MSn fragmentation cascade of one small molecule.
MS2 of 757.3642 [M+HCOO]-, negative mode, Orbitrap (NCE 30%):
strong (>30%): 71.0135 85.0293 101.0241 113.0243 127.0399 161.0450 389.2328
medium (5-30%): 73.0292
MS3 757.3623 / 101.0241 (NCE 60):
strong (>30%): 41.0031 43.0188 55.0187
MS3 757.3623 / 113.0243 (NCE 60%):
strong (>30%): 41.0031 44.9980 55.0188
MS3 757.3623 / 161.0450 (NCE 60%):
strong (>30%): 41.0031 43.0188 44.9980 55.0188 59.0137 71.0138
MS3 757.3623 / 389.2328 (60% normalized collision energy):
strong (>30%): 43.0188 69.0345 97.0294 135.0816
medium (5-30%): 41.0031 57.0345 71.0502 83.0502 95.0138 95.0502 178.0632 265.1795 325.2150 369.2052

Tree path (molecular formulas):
C37H57O16-, minus C33H52O13 gives C4H5O3-
C37H57O16-, minus C32H52O13 gives C5H5O3-
C37H57O16-, minus C31H48O11 gives C6H9O5-
C37H57O16-, minus C14H24O11 gives C23H33O5-
formula: C36H56O14
class: Steroid lactones
name: Acobioside a
smiles: COC1C(O)C(OC2CC(O)C3(C)C(CCC4C3CCC3(C)C(C5=CC(=O)OC5)CCC43O)C2)OC(C)C1OC1OC(CO)C(O)C(O)C1O
